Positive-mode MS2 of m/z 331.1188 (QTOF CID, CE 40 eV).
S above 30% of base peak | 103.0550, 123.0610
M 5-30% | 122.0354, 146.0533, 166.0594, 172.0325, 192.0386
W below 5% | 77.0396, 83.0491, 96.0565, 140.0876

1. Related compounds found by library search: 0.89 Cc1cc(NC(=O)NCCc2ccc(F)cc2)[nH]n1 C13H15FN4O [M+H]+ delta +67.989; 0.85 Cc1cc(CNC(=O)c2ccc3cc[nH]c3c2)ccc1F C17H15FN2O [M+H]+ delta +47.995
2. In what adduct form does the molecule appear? [M+H]+
3. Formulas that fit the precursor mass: C12H24Cl2N2O4 (+0.6 ppm), C14H14F4N4O (+3.5 ppm), C13H24F2O3S2 (-6.0 ppm), C11H21ClF2N4OS (+6.8 ppm), C10H21F2N4O2PS (+7.4 ppm); 65 CHNOPSFCl formulas within 10 ppm
4. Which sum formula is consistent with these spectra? C14H14F4N4O
5. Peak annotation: 192.0386 C6H5F3N3O+; 172.0325 C6H4F2N3O+; 166.0594 C5H7F3N3+; 123.0610 C8H8F+; 122.0354 C5H4N3O+
6. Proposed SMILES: O=C(NCCc1cccc(F)c1)Nc1ccn(CC(F)(F)F)n1
